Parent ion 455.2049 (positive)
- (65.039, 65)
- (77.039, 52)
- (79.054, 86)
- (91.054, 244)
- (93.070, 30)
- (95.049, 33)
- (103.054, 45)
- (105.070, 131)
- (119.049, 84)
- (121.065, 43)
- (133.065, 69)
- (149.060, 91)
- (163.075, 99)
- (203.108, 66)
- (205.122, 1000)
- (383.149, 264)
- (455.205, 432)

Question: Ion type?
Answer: [M+Na]+
Question: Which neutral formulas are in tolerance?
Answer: C17H38ClN2O6P (+0.2 ppm), C17H38ClFN4OS2 (-0.6 ppm), C24H32O7 (+2.0 ppm), C18H28N10OS (-2.7 ppm), C17H35ClF2N4O2S (+4.5 ppm); 62 CHNOPSFCl formulas within 5 ppm
Question: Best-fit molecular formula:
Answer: C24H32O7
Question: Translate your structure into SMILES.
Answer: COc1cc2c(c(OC)c1OC)-c1c(cc(OC)c(OC)c1OC)CC(C)(O)C(C)C2
Question: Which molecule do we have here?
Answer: Schisandrin
Question: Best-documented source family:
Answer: Schisandraceae
Question: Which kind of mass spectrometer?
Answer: Orbitrap ID-X, MSn scans merged into one pseudo-MS2
Question: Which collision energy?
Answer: NCE 20/30/40/60 merged
